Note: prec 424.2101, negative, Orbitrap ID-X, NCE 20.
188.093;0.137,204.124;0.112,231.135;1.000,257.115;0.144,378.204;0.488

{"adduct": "[M+HCOO]-", "formula": "C20H25N7O", "fragments": "378.204 C20H24N7O-; 257.115 C12H13N6O-; 231.135 C11H15N6-; 204.124 C10H14N5-", "smiles": "CCc1ccc(NC(=O)N2CCN(c3cnn4c(CC)nnc4c3)CC2)cc1", "name": "4-{3-ETHYL-[1,2,4]TRIAZOLO[4,3-B]PYRIDAZIN-7-YL}-N-(4-ETHYLPHENYL)PIPERAZINE-1-CARBOXAMIDE"}
